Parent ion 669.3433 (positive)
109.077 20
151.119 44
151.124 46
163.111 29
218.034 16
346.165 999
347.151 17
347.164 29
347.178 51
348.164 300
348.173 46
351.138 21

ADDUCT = [2M+Na]+
FORMULA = C17H26ClN3O
FRAGMENTS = 346.165 C17H26ClN3NaO+, 151.124 C9H15N2+
SMILES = CN(C)CC1CCN(C(=O)NCCCc2ccccc2Cl)C1
INSTRUMENT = Bruker timsTOF Pro 2
COLLISION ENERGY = 20/40/60 eV combined
CCS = 255.4
